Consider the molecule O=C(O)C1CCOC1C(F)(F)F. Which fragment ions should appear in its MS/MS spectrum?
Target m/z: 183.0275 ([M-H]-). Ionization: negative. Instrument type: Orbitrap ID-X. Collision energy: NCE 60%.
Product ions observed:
Large (over 30%): 49.0079, 69.0142. Medium (5 to 30%): 68.9953.
